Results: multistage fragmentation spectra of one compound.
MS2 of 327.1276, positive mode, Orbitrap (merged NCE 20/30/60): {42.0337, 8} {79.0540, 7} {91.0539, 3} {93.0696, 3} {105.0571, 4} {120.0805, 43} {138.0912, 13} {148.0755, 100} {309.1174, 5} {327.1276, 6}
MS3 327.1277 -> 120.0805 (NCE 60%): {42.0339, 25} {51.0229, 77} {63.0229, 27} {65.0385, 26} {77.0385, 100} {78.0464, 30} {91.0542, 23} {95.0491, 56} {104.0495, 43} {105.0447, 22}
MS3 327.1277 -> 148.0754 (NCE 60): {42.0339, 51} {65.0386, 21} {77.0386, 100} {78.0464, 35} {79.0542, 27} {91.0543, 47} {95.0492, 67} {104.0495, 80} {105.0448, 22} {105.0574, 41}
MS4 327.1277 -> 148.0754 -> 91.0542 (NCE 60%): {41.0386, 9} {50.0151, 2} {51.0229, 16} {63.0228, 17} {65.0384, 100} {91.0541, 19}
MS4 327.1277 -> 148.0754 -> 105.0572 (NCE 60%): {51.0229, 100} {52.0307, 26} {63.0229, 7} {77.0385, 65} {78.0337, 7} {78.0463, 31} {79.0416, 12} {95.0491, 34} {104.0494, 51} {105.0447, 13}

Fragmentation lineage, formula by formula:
C17H19N4OS+ -(C9H9N3OS)-> C8H10N+
C17H19N4OS+ -(C8H9N3S)-> C9H10NO+ -(C2H3NO)-> C7H7+
C17H19N4OS+ -(C8H9N3S)-> C9H10NO+ -(C2H3O)-> C7H7N+
Which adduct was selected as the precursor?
[M+H]+
State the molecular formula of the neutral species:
C17H18N4OS
What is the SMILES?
Cc1sc(-c2ccn[nH]2)cc1NC(=O)c1cccc(N(C)C)c1
Name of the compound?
3-(DIMETHYLAMINO)-N-[2-METHYL-5-(1H-PYRAZOL-5-YL)THIOPHEN-3-YL]BENZAMIDE
